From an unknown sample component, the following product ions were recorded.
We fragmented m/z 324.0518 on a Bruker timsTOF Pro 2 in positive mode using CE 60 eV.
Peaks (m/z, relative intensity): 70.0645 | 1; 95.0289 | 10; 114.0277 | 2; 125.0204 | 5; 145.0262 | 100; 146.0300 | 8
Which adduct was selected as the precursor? [M+H]+. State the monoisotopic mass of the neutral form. 323.0439. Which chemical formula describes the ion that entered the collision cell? C12H13F3NO4S+. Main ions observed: 145.0262 C7H4F3+. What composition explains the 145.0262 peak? C7H4F3+. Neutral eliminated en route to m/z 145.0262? C5H9NO4S. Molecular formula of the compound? C12H12F3NO4S. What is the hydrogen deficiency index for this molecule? 6. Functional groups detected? carboxylic acid; sulfonamide; benzene ring; pyrrolidine; trifluoromethyl. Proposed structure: O=C(O)C1CCCN1S(=O)(=O)c1ccccc1C(F)(F)F.
